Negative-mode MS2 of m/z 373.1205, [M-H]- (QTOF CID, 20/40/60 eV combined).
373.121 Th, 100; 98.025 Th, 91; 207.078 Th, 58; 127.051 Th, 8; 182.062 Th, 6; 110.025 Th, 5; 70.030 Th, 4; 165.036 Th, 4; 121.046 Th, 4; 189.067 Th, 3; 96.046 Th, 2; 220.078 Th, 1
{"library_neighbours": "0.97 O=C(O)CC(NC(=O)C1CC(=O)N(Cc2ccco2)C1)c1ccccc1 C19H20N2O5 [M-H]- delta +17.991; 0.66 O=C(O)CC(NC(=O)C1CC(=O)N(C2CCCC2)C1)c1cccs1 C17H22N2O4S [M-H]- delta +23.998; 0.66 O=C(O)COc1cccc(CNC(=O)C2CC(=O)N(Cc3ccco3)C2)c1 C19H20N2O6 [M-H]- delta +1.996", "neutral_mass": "374.1278", "candidate_formulas": "C19H19FN2O5 (-0.1 ppm), C10H21F3N8S2 (-1.3 ppm), C19H22ClF3O2 (+4.6 ppm), C17H18F4N2O3 (+6.5 ppm); 118 CHNOPSFCl formulas within 10 ppm", "formula": "C19H19FN2O5", "fragments": "207.078 C10H11N2O3-; 127.051 C5H7N2O2-; 98.025 C4H4NO2-", "smiles": "c1(CN2CC(C(=O)NC(CC(=O)O)c3ccc(F)cc3)CC2=O)ccco1"}
